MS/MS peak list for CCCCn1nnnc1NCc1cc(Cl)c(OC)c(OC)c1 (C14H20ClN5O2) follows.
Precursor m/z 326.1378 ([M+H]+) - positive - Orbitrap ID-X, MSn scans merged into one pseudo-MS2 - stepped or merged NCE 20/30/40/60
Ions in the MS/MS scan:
51.023 (8) / 54.046 (4) / 63.023 (4) / 64.031 (17) / 77.038 (22) C6H5+ / 79.054 (8) / 89.039 (3) C7H5+ / 92.026 (8)
95.049 (13) / 105.034 (6) C7H5O+ / 105.045 (4) / 107.049 (8) C7H7O+ / 120.020 (10) / 135.044 (2) C8H7O2+ / 138.031 (4) / 140.002 (2) C7H5ClO+
141.010 (14) C7H6ClO+ / 169.005 (3) C8H6ClO2+ / 185.036 (100) C9H10ClO2+ / 326.138 (4) C14H21ClN5O2+
